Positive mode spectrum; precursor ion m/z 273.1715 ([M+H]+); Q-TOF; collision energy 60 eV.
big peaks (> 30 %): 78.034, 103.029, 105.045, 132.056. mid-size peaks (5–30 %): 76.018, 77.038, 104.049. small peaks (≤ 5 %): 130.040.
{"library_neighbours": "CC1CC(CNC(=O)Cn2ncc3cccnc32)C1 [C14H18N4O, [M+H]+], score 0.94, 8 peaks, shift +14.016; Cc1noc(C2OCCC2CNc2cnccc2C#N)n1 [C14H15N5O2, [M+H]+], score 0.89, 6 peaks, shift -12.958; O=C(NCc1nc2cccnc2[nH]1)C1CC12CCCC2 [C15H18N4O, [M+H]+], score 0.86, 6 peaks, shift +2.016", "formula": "C15H20N4O", "fragments": "132.056 C7H6N3+; 103.029 C6H3N2+; 78.034 C5H4N+", "groups": "amide; pyridine; pyrazole; long alkyl chain", "smiles": "O=C(Cn1ncc2cccnc21)N1CCCCCCC1"}
